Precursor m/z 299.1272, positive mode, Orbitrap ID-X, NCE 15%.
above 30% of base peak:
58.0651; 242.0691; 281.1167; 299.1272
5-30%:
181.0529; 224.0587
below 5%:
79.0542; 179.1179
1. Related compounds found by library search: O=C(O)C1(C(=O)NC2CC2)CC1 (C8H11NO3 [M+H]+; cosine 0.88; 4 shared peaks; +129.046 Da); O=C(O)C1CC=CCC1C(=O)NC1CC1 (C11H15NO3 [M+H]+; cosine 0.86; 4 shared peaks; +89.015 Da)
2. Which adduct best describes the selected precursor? [M+H]+
3. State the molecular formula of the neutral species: C13H19ClN4O2
4. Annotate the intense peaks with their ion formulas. 281.1167 C13H18ClN4O+, 242.0691 C10H13ClN3O2+, 224.0587 C10H11ClN3O+, 181.0529 C9H10ClN2+, 58.0651 C3H8N+
5. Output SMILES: O=C(NC1CC(Cn2cc(Cl)cn2)CC1O)N1CCC1
